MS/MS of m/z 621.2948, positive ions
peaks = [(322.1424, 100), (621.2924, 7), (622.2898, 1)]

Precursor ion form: [2M+Na]+
Predicted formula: C18H21NO3
Instrument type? Bruker timsTOF Pro 2
Collision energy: 20 eV
Collision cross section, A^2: 263.6
